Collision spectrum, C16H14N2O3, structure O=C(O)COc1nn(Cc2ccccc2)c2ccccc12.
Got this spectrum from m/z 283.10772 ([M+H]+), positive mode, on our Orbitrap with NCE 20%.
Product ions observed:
mz,intensity,formula
91.05387,999,C7H7+
105.06952,41,
205.06061,43,C10H9N2O3+
224.09422,95,C14H12N2O+
237.10197,406,C15H13N2O+
255.11246,121,C15H15N2O2+
265.09671,102,C16H13N2O2+
283.10760,802,C16H15N2O3+
